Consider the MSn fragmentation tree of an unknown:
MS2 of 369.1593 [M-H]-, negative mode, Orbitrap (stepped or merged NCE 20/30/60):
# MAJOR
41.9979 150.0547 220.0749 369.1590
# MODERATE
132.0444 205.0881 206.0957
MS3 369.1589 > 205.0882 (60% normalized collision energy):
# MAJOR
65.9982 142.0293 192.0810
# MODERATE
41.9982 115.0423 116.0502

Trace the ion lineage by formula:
C24H21N2O2- -(C9H10NO2)-> C15H11N-
FORMULA	C24H22N2O2
CLASS	Organoheterocyclic compounds / Indoles and derivatives
SMILES	COc1cccc(C(=O)NCC(c2ccccc2)c2c[nH]c3ccccc23)c1
